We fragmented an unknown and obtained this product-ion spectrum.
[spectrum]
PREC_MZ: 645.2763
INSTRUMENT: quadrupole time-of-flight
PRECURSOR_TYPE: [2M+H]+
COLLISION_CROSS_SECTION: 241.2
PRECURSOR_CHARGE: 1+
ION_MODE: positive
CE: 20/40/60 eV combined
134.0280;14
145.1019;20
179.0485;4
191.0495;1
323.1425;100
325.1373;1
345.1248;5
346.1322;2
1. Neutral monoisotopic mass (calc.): 322.1351
2. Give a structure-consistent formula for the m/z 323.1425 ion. C16H23N2O3S+
3. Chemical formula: C16H22N2O3S
4. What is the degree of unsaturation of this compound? 7
5. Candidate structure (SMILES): Cc1cccc(C2CCCN2C(=O)CN2CCCS2(=O)=O)c1
